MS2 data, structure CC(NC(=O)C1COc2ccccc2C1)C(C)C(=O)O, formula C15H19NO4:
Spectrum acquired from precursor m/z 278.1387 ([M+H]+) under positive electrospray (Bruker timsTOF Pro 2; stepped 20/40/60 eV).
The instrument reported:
Abundant (above 30% of base peak): 83.0494 [C5H7O+]	105.0705 [C8H9+]	133.0650 [C9H9O+]	204.1030 [C12H14NO2+]	260.1288 [C15H18NO3+]
Less abundant (5-30%): 77.0389 [C6H5+]	79.0540 [C6H7+]	100.0766 [C5H10NO+]	103.0537 [C8H7+]	118.0867 [C5H12NO2+]	161.0608 [C10H9O2+]	278.1386 [C15H20NO4+]
